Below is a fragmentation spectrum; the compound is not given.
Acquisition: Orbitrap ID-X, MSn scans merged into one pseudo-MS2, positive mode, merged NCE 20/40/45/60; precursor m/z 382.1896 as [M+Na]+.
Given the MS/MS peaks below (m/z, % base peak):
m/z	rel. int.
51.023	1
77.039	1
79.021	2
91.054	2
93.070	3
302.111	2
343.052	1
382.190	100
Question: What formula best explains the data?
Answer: C20H26FN3O2
Question: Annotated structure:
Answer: CCCOc1cn(-c2ccc(F)cc2)nc1C(=O)NC1CCCCC1C
